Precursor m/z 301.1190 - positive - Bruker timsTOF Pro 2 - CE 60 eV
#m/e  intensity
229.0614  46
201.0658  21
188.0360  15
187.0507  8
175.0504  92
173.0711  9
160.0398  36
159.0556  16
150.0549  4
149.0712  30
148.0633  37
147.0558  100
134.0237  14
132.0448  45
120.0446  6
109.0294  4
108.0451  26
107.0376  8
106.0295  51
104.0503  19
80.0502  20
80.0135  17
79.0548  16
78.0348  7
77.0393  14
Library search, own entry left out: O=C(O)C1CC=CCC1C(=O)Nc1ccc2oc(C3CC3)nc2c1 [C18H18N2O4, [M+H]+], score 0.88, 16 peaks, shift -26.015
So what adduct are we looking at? [M+H]+
Possible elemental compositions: C8H18ClFN6O3 (+1.4 ppm), C9H13F5N6 (-1.5 ppm), C16H16N2O4 (+2.4 ppm), C11H22FO6P (-6.9 ppm); 42 CHNOPSFCl formulas within 10 ppm
Which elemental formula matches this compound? C16H16N2O4
Major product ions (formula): 175.0504 C9H7N2O2+, 147.0558 C8H7N2O+, 106.0295 C6H4NO+
Equivalents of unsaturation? 10
Which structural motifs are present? carboxylic acid; amide; benzene ring
Write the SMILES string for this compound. Cc1nc2cc(NC(=O)C3CC=CCC3C(=O)O)ccc2o1
